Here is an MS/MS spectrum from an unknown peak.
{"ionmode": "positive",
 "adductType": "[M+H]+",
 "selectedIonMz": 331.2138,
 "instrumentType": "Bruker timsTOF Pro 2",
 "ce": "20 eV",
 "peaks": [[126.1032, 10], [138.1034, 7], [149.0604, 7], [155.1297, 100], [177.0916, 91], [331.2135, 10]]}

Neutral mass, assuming [M+H]+: 331.2138 - 1.0073 = 330.2065 Da.
Mass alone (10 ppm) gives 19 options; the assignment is C18H26N4O2, error +2.9 ppm, RDBE 8.
Which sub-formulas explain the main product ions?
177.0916 C11H13O2+, loss of C7H14N4
155.1297 C7H15N4+, loss of C11H12O2
149.0604 C9H9O2+, loss of C9H18N4
138.1034 C7H12N3+, loss of C11H15NO2
126.1032 C6H12N3+, loss of C12H15NO2
Observed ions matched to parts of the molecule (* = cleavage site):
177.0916 *C(CC)c1ccc2c(c1)OCCO2
155.1297 *NCc1nnc(C)n1CCC
149.0604 *C(*)c1ccc2c(c1)OCCO2
138.1034 *Cc1nnc(C)n1CCC
It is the C18H26N4O2 compound drawn as CCCn1c(C)nnc1CNC(CC)c1ccc2c(c1)OCCO2.
